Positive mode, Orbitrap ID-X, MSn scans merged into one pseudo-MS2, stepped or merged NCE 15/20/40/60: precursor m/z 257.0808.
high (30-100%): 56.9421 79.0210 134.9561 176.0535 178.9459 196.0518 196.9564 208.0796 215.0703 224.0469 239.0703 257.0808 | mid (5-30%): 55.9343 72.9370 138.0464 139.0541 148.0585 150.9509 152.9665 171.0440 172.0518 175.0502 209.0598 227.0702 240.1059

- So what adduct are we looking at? [M+H-H2O]+
- Elemental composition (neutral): C15H14O5
- Compound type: Phenylpropanoids and polyketides > Kavalactones
- Biosynthetic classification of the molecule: Shikimates and Phenylpropanoids; Styrylpyrones
- Write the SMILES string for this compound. COC1=CC(=O)OC(C=Cc2ccc3c(c2)OCO3)C1
- Exam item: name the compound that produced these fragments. Methysticin
- It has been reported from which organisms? Piper methysticum, Piper majusculum, Piper peltatum, Piper longum and others
